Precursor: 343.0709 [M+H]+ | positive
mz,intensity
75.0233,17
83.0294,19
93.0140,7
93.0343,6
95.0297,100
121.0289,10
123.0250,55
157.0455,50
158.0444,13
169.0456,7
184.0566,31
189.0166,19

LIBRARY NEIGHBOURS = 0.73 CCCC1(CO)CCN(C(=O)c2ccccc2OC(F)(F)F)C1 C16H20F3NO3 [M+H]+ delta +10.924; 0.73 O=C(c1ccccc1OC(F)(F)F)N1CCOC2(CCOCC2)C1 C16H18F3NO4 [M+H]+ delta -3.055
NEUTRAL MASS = 342.0628
FORMULA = C15H10F4N2O3
PRECURSOR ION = C15H11F4N2O3+
SMILES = NC(=O)c1cc(NC(=O)c2ccccc2OC(F)(F)F)ccc1F
INSTRUMENT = Bruker timsTOF Pro 2
COLLISION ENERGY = 60 eV
CCS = 172.5
